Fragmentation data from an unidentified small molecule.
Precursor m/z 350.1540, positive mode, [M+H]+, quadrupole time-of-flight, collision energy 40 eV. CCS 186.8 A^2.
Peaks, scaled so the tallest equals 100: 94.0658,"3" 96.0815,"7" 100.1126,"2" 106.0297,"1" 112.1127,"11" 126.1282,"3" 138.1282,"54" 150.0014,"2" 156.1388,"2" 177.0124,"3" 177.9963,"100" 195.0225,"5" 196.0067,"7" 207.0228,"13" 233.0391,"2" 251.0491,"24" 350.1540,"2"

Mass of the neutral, [M+H]+ basis: 350.1540 - 1.0073 = 349.1467 Da
Note: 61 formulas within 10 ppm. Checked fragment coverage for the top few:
C11H22F3N3O6 +1.9 ppm, 71%
C17H23N3O3S +2.0 ppm, 100%
C16H25ClFNO4 +3.2 ppm, 52%
C15H25FNO5P +3.7 ppm, 52%
C10H17F6N7 +5.0 ppm, 75%
The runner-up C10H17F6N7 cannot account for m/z 150.0014, which C17H23N3O3S explains as C7H4NOS+.
Highest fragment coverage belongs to C17H23N3O3S, which deviates by +2.0 ppm and has RDBE 8.
Consistent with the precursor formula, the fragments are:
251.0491 C11H11N2O3S+, loss of C6H13N
177.9963 C8H4NO2S+, loss of C9H20N2O
138.1282 C9H16N+, loss of C8H8N2O3S
112.1127 C7H14N+, loss of C10H10N2O3S
96.0815 C6H10N+, loss of C11H14N2O3S
Cleaved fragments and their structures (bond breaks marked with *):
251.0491 *CC(O)CNC(=O)c1csc(-c2ccoc2)n1
177.9963 *C(=O)c1csc(-c2ccoc2)n1
138.1282 *CC(*)CN1CCC(C)CC1
112.1127 *CN1CCC(C)CC1
Best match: 2-(furan-3-yl)-N-[2-hydroxy-3-(4-methylpiperidin-1-yl)propyl]-1,3-thiazole-4-carboxamide (C17H23N3O3S), SMILES CC1CCN(CC(O)CNC(=O)c2csc(-c3ccoc3)n2)CC1
Other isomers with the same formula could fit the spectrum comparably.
